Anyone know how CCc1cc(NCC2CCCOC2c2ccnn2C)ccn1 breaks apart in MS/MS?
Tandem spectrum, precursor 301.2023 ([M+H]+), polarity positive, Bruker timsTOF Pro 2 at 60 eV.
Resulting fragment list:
<peaks>
80.049 = 9
93.057 = 7
95.061 = 5
106.065 = 6
107.073 = 11
108.068 = 7
119.061 = 7
120.069 = 97
122.084 = 6
123.092 = 5
135.092 = 100
163.123 = 4
</peaks>
Ion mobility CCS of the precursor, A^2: 171.6
